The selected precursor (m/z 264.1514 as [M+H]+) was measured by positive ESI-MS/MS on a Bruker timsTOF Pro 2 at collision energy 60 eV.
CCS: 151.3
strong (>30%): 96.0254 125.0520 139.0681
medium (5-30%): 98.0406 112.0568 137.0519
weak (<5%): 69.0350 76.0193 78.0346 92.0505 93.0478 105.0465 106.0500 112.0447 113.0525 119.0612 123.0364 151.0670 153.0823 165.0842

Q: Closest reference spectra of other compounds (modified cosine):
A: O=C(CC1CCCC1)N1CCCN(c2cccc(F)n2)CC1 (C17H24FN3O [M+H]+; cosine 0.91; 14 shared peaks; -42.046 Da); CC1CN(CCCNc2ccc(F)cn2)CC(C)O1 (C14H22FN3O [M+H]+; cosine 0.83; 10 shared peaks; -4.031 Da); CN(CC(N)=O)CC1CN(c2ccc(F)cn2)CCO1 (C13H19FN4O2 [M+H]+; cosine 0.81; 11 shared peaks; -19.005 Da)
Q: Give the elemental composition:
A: C14H18FN3O
Q: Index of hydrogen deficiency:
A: 7
Q: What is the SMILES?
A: O=C(C1CC1)N1CCCN(c2cccc(F)n2)CC1
